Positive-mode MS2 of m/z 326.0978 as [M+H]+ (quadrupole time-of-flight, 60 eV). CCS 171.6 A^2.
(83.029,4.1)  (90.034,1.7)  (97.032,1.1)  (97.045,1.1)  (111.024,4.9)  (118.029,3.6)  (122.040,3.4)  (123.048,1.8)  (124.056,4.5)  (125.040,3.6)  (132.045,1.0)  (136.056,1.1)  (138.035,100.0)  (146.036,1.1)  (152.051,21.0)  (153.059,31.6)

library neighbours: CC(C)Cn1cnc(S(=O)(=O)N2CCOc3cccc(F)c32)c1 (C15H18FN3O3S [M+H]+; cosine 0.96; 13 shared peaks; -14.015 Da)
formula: C14H16FN3O3S
smiles: CC(C)n1cnc(S(=O)(=O)N2CCOc3cccc(F)c32)c1
